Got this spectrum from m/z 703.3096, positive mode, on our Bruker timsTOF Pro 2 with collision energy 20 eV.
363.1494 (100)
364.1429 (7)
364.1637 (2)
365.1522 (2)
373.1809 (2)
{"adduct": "[2M+Na]+", "formula": "C17H22F2N2O3"}
